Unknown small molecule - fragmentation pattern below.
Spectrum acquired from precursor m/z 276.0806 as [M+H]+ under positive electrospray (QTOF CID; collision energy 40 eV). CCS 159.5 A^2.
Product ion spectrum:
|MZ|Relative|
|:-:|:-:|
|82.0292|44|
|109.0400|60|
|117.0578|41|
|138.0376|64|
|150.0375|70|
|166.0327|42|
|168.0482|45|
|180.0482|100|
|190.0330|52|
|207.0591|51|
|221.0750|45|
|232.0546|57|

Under [M+H]+, neutral M equals 276.0806 - 1.0073 = 275.0733 Da.
Formula: C13H13N3O2S, +1.7 ppm, RDBE 9 (one of 35 candidates at 10 ppm).
MS2 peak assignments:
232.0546 C11H10N3OS+, loss of C2H4O
207.0591 C10H11N2OS+, loss of C3H3NO
190.0330 C10H8NOS+, loss of C3H6N2O
82.0292 C4H4NO+, loss of C9H10N2OS
Substructures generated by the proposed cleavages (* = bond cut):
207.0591 *Cc1nc2scc(C(C)C)c2c(=O)[nH]1
82.0292 *Cc1ccon1
Final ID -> o1ccc(Cc2nc3scc(C(C)C)c3c(=O)[nH]2)n1 | C13H13N3O2S
